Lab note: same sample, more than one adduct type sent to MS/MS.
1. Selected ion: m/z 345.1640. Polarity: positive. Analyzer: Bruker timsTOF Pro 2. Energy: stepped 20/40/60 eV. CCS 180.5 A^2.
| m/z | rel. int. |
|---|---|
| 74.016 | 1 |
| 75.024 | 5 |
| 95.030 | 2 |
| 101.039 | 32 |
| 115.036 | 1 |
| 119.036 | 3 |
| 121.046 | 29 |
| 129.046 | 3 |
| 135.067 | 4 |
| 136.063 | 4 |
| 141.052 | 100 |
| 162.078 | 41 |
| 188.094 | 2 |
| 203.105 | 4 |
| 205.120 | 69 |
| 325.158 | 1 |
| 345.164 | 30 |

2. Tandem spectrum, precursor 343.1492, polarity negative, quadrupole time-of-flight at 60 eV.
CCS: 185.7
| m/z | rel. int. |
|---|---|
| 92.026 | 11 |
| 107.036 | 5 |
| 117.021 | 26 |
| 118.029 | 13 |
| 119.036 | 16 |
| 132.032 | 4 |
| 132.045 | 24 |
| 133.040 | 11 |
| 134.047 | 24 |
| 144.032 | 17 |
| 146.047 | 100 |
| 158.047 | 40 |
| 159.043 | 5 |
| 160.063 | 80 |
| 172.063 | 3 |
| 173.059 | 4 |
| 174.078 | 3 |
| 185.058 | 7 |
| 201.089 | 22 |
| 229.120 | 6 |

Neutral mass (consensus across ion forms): 344.1567 from 345.1640 as [M+H]+; 344.1565 from 343.1492 as [M-H]-
formula	C17H18F2N6
fragments	from the [M+H]+ precursor, 205.120 C9H13N6+; 162.078 C7H8N5+; 141.052 C8H7F2+; 121.046 C8H6F+; 101.039 C8H5+
smiles	CC(c1ccc(F)cc1F)N1CCN(c2ncnc3nc[nH]c23)CC1
